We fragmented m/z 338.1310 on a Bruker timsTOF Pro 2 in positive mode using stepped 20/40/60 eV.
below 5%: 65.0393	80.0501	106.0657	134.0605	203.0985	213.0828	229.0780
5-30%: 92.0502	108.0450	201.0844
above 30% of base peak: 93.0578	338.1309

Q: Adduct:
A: [M+H]+
Q: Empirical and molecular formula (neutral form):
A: C19H16FN3O2
Q: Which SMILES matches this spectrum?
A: O=C(c1cc(C2CC2)no1)N(Cc1cccnc1)c1ccc(F)cc1
